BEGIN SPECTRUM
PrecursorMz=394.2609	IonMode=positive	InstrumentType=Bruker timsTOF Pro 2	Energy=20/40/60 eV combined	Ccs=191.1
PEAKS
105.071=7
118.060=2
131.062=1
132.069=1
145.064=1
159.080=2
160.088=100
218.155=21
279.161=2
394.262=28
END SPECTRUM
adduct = [M+H]+
precursor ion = C23H32N5O+
formula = C23H31N5O
smiles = Cc1nn(C)c2ncc(CNCc3ccccc3CN3CC(C)OC(C)C3)cc12
